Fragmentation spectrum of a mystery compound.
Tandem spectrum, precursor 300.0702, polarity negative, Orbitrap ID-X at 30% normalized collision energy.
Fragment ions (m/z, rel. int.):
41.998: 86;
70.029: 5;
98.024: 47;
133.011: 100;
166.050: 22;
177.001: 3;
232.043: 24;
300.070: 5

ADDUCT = [M-H]-
FORMULA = C16H15NO3S
SMILES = CC(O)(CNC(=O)c1cc2ccccc2s1)c1ccco1
